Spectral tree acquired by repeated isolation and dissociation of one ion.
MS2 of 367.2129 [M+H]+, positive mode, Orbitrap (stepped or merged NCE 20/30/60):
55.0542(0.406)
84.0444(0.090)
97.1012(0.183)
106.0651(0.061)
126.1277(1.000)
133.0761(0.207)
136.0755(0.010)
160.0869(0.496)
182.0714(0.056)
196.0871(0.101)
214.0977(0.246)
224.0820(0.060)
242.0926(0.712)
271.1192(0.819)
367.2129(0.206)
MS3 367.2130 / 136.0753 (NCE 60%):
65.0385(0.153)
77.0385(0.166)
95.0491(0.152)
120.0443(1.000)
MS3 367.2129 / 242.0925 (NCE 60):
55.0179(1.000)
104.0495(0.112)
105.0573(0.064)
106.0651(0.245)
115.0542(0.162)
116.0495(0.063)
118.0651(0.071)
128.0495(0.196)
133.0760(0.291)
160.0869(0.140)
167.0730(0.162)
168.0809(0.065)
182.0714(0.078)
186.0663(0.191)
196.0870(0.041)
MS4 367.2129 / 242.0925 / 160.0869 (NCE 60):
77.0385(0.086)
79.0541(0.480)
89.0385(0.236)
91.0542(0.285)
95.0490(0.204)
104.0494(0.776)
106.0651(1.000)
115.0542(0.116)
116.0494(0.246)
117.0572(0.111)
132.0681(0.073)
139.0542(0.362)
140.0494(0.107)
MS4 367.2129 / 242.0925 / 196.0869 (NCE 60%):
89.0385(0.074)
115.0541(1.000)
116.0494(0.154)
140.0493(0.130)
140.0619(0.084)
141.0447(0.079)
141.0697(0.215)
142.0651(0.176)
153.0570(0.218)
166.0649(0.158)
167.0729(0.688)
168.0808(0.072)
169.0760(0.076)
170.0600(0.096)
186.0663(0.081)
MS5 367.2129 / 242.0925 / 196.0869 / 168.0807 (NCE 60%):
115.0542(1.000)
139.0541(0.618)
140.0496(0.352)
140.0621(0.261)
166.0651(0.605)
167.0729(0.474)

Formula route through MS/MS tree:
C21H27N4O2+, minus C13H17N3O gives C8H10NO+
C21H27N4O2+, minus C8H15N gives C13H12N3O2+, minus C4H2O2 gives C9H10N3+
C21H27N4O2+, minus C8H15N gives C13H12N3O2+, minus CH2O2 gives C12H10N3+, minus N2 gives C12H10N+
formula	C21H26N4O2
smiles	CC1CCC(N2CC(C(=O)Nc3cn[nH]c3-c3ccccc3)CC2=O)CC1
